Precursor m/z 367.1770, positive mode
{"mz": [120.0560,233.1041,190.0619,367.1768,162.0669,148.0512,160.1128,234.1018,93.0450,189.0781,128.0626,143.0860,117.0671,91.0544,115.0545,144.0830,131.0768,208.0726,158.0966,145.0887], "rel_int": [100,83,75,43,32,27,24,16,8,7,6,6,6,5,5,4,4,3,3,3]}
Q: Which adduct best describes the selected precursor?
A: [M+H]+
Q: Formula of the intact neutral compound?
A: C20H22N4O3
Q: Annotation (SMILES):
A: Cc1oc(-c2cnn(C)c2)nc1C(=O)N1CCOC(C)(c2ccccc2)C1
Q: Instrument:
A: Bruker timsTOF Pro 2
Q: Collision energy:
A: 20/40/60 eV combined
Q: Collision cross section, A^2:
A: 186.2
